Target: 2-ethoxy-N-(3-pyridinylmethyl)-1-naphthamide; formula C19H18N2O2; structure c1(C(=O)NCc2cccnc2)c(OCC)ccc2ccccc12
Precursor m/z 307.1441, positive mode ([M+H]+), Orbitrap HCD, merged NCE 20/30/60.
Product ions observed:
MZ: 92.049, 107.060, 108.068, 115.054, 135.055, 143.049, 171.044, 181.065, 199.075, 307.144
int: 2, 8, 12, 8, 2, 12, 76, 9, 100, 41
